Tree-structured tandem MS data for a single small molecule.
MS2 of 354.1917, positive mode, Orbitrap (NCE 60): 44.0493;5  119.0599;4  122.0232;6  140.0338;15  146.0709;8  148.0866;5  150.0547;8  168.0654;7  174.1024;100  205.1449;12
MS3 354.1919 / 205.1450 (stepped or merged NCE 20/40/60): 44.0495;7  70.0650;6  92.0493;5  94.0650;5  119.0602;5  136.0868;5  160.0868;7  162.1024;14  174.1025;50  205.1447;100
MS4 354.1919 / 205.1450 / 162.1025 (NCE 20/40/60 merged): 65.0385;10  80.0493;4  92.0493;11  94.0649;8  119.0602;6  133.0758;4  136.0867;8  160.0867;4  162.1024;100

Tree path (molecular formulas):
C19H24N5O2+, minus C8H7NO2 gives C11H17N4+, minus C2H5N gives C9H12N3+
{"adduct": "[M+H]+", "formula": "C19H23N5O2", "smiles": "CCOc1ncccc1C(=O)N(C)C1CN(c2cc3c(nn2)CCC3)C1"}
